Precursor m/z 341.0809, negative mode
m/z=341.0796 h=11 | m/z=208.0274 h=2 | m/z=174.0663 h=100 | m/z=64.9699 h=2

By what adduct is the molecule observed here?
[M-H]-
Monoisotopic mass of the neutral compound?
342.0884
Formula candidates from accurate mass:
C17H15ClN4O2 (-0.5 ppm), C12H20FO8P (+0.6 ppm), C20H13F3O2 (+4.1 ppm); 48 CHNOPSFCl formulas within 5 ppm
MolecularFormula:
C17H15ClN4O2
Annotated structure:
O=C(NCc1ccc(Cl)cc1)Nc1nnc(Cc2ccccc2)o1
Instrument:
Orbitrap ID-X
Which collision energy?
NCE 20
